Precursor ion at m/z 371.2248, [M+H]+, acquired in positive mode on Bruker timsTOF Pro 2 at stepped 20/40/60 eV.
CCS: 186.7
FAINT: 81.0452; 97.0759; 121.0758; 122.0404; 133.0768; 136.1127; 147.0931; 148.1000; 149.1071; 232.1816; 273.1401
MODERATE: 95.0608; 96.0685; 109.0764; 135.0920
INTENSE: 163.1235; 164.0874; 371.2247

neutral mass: 370.2169
formula: C21H27FN4O
precursor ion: C21H28FN4O+
fragments: 273.1401 C16H18FN2O+; 164.0874 C10H11FN+; 163.1235 C10H15N2+; 135.0920 C8H11N2+; 109.0764 C6H9N2+; 96.0685 C5H8N2+; 95.0608 C5H7N2+
smiles: Cn1ccnc1CC1CCN(C2CCCN(c3cccc(F)c3)C2=O)CC1
